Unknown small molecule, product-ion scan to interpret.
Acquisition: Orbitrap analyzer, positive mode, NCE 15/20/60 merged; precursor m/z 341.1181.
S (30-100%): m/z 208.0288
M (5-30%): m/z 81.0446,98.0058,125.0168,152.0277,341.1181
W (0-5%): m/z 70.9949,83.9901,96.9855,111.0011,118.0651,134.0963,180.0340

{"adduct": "[M+H]+", "formula": "C16H16N6OS", "smiles": "c12ccccc1N(C(=O)CSc1ncnc3c1nnn3C)CCC2"}
